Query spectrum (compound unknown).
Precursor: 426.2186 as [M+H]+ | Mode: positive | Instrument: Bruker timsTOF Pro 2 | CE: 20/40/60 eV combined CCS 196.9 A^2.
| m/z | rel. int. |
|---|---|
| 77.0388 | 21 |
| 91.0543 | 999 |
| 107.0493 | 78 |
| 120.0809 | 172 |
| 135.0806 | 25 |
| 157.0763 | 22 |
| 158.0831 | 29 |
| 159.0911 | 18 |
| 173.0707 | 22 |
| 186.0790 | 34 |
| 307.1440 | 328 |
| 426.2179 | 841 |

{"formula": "C27H27N3O2", "smiles": "O=C1CC(c2nc3ccccc3n2CCCOc2ccccc2)CN1Cc1ccccc1"}
